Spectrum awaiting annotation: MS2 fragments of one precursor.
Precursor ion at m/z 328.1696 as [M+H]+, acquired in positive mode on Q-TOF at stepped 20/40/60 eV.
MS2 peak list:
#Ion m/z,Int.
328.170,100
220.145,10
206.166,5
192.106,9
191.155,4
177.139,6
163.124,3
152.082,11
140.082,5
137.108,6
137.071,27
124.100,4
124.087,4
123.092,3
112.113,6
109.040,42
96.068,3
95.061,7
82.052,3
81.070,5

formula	C15H25N3O3S
smiles	CCn1nc(C)cc1C(=O)N(C)C1CCCCC1S(C)(=O)=O
name	1-ethyl-N-(2-methanesulfonylcyclohexyl)-N,3-dimethyl-1H-pyrazole-5-carboxamide
